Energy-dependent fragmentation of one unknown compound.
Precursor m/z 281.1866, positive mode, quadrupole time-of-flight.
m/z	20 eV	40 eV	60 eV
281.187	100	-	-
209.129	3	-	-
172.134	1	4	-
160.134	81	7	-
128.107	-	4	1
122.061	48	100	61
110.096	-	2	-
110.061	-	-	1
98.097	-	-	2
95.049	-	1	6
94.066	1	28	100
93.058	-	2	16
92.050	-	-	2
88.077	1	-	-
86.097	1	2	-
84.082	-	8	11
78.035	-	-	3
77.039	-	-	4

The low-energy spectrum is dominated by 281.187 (C15H25N2O3+), the high-energy spectrum by 94.066 (C6H8N+).
Selected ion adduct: [M+H]+
Give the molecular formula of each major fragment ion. 160.134 C8H18NO2+; 122.061 C7H8NO+; 94.066 C6H8N+; 93.058 C6H7N+; 84.082 C5H10N+
Candidate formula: C15H24N2O3
Give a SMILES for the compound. COCC1CN(Cc2nc(C)ccc2O)CC(C)(C)O1
